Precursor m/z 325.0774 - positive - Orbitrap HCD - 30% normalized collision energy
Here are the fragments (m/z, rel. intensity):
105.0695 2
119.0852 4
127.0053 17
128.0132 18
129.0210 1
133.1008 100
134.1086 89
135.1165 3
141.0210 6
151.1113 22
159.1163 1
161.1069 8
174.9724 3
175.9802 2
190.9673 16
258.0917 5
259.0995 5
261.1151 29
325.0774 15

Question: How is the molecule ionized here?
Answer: [M+H]+
Question: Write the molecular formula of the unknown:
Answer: C15H17ClN2O2S
Question: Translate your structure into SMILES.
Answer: Cc1cc(C)c(C)c(S(=O)(=O)Nc2ccc(Cl)cn2)c1C
